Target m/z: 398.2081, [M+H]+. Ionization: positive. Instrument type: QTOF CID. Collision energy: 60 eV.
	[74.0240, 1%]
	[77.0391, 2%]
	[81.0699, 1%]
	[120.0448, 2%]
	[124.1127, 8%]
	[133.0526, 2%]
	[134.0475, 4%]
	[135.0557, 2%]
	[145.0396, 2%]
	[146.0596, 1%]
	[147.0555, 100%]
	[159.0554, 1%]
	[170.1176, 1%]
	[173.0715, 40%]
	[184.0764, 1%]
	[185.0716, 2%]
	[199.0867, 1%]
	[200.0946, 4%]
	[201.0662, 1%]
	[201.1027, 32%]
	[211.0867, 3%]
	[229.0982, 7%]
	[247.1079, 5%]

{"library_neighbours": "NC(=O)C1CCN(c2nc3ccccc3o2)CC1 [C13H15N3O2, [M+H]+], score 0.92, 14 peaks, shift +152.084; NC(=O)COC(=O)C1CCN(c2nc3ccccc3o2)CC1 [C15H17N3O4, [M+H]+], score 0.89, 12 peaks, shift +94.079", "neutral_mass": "397.2002", "formula": "C22H27N3O4", "precursor_ion": "C22H28N3O4+", "fragments": "201.1027 C12H13N2O+; 173.0715 C10H9N2O+; 147.0555 C8H7N2O+", "smiles": "O=C(O)C1CC2CCCCC2N1C(=O)C1CCN(c2nc3ccccc3o2)CC1"}
